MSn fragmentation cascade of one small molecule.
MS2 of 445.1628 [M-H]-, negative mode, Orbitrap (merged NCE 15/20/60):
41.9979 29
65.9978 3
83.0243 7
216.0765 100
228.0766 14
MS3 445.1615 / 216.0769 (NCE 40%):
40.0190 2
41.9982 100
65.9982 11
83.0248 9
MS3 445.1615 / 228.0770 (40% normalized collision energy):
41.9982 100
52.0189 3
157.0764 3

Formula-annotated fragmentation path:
C23H21N6O4-, minus C12H11N3O2 gives C11H10N3O2-
C23H21N6O4-, minus C11H11N3O2 gives C12H10N3O2-
1. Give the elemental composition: C23H22N6O4
2. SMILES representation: Nc1c(Cc2c(N)n(Cc3ccccc3)c(=O)[nH]c2=O)c(=O)[nH]c(=O)n1Cc1ccccc1
